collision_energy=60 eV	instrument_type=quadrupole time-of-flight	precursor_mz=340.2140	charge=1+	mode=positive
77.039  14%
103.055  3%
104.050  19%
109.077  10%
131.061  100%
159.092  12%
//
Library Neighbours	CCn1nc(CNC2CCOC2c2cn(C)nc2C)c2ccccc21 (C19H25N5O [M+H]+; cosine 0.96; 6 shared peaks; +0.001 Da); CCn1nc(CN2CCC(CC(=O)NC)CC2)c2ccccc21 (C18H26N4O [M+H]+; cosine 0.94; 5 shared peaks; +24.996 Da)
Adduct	[M+H]+
Formula	C19H25N5O
Diagnostic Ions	77.039 = phenyl
Smiles	CCn1nc(CNC2CCOC2c2cnn(C)c2C)c2ccccc21
